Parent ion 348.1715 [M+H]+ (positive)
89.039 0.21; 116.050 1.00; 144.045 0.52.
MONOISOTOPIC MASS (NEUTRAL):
347.1634
State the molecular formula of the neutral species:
C21H21N3O2
Top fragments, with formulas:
144.045 C9H6NO+; 116.050 C8H6N+
Which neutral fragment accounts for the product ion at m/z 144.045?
C12H16N2O
Predicted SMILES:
O=C(Nc1ccccc1)C1CCCN(C(=O)c2cc3ccccn3c2)C1
MS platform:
Bruker timsTOF Pro 2
CE:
60 eV
Collision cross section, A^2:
187.8
